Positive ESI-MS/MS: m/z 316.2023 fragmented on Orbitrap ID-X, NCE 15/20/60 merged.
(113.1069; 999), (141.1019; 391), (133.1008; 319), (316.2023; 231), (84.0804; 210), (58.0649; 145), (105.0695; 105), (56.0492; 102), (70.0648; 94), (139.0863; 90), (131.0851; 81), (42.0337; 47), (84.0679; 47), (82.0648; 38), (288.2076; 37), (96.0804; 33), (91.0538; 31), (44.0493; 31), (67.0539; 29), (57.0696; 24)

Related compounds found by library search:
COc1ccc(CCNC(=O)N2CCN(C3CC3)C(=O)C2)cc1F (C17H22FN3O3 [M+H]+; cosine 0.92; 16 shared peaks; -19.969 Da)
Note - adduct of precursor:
[M+H]+
Calculate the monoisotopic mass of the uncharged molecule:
315.1947
Possible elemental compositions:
C18H25N3O2 (+1.1 ppm), C13H28F3N3S (-1.8 ppm), C15H26FN3O3 (-2.5 ppm), C15H29ClF3N (+3.0 ppm), C16H30NO3P (-4.1 ppm); 12 CHNOPSFCl formulas within 5 ppm
Molecular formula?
C18H25N3O2
Which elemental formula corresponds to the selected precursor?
C18H26N3O2+
Identify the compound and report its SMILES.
Cc1cccc(C)c1CCNC(=O)N1CCN(C2CC2)C(=O)C1
